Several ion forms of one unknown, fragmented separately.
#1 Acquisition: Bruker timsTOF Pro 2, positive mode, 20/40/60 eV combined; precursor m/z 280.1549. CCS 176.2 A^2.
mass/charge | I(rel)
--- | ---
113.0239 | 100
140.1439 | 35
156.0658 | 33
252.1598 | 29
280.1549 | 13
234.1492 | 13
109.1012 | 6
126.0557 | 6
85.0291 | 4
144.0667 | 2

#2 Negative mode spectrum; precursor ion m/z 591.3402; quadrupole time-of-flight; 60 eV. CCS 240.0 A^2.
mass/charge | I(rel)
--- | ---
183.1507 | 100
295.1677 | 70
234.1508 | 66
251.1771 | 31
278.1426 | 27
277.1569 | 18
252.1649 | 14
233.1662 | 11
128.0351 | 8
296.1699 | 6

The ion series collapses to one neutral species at 296.1742 from 280.1549 as [M+H-NH3]+; 296.1737 from 591.3402 as [2M-H]-.
Question: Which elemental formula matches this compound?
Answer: C15H24N2O4
Question: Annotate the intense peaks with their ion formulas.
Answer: from the [M+H-NH3]+ precursor, 252.1598 C14H22NO3+; 234.1492 C14H20NO2+; 156.0658 C7H10NO3+; 140.1439 C9H18N+; 113.0239 C5H5O3+
Question: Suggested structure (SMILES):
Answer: NC(=O)CN(CCC1CCCCC1)C(=O)C1CC1C(=O)O
